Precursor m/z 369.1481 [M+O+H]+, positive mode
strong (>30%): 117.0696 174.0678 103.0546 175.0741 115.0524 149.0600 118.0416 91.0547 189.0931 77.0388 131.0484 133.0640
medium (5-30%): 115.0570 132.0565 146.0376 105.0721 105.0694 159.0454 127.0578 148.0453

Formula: C17H24N2O4S
Precursor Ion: C17H25N2O5S+
Diagnostic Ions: 91.0547 = benzyl/tropylium, 77.0388 = phenyl
Name: 2-{2-[2-(2,3-dihydro-1,4-benzodioxin-5-yl)pyrrolidin-1-yl]ethyl}-1lambda6,2-thiazolidine-1,1-dione
Smiles: C1COc2cccc(C3CCCN3CCN3CCCS3(=O)=O)c2O1
Instrument: Bruker timsTOF Pro 2
Collision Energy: 60 eV
Ccs: 178.9
